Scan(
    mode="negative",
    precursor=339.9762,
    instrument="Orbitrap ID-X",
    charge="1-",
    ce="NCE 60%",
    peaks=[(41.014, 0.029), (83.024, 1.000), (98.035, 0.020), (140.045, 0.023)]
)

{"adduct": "[M-H]-", "neutral_mass": "340.9834", "precursor_ion": "C12H11BrN3O2S-", "formula": "C12H12BrN3O2S", "rdbe": "8", "groups": "amide; thioether; benzene ring; aryl bromide", "smiles": "CC(=O)NC1=NN(C(C)=O)C(c2ccc(Br)cc2)S1"}
